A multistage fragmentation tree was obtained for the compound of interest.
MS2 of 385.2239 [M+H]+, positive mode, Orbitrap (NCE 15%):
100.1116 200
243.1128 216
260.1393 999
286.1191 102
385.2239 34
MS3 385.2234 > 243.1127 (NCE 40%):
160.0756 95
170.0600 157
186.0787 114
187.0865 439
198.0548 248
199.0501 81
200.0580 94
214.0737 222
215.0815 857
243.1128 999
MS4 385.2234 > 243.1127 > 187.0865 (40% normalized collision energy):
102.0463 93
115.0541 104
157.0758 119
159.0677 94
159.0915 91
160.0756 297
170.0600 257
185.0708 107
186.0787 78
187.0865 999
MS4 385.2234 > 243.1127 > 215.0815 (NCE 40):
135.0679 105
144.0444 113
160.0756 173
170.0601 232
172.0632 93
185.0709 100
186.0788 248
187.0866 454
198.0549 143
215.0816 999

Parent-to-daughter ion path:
C21H29N4O3+ -(C7H14N2O)-> C14H15N2O2+ -(C3H4O)-> C11H11N2O+
C21H29N4O3+ -(C7H14N2O)-> C14H15N2O2+ -(C2H4)-> C12H11N2O2+
Q: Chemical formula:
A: C21H28N4O3
Q: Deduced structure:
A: CCOc1ccc(-c2ccc(=O)n(CCNC(=O)NC3CCCCC3)n2)cc1
